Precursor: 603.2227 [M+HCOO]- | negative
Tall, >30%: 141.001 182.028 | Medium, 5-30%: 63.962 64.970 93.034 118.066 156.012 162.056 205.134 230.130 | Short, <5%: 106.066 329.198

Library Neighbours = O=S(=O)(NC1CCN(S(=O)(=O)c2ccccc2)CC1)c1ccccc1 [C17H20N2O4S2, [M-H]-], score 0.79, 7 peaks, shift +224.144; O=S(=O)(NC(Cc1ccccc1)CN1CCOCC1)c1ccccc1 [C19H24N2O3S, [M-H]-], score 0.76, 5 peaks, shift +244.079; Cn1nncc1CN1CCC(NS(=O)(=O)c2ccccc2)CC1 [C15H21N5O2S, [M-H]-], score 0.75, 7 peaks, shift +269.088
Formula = C26H34N6O6S
Smiles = NC(N)=NCCCCC(=O)Nc1ccc(CC(NC(=O)C2CCCN2S(=O)(=O)c2ccccc2)C(=O)O)cc1
Instrument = Orbitrap ID-X
Collision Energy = NCE 60
